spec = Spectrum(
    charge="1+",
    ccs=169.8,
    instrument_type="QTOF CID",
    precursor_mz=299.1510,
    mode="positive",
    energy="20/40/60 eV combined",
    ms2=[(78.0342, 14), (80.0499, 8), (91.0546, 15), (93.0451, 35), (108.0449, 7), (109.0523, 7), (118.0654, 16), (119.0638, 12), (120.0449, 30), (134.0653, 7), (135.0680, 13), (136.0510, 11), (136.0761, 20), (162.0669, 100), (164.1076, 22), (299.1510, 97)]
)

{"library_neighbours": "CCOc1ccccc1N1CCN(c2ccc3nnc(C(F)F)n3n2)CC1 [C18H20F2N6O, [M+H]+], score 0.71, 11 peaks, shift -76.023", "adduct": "[M+H]+", "formula": "C16H18N4O2", "smiles": "CCOc1ccccc1NCCn1nc2ccccn2c1=O"}
